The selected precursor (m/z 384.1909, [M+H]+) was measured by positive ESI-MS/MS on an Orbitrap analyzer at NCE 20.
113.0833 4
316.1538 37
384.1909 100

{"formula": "C21H25N3O4", "fragments": "316.1538 C18H22NO4+, 113.0833 C6H11NO+", "smiles": "CCCc1cc(=O)oc2cc(OC(C)C(=O)NCCCn3ccnc3)ccc12"}
